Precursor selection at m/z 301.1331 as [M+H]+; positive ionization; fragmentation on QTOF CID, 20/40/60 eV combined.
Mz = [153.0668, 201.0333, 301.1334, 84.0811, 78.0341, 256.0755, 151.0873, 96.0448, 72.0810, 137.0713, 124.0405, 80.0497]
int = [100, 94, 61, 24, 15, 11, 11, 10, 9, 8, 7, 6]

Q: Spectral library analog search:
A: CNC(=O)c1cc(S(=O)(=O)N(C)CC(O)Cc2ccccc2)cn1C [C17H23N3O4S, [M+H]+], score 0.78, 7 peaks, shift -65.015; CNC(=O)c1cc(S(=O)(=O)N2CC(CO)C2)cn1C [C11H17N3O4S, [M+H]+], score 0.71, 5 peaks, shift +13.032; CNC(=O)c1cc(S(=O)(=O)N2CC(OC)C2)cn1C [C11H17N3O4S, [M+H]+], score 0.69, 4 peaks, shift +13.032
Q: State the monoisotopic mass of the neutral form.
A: 300.1256
Q: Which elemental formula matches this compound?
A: C12H20N4O3S
Q: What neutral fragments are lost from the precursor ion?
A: C2H7N (dimethylamine or ethylamine) to 256.0755
Q: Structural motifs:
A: amide, tertiary amine, sulfonamide
Q: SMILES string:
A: CNC(=O)c1cc(S(=O)(=O)N2CC(N(C)C)C2)cn1C
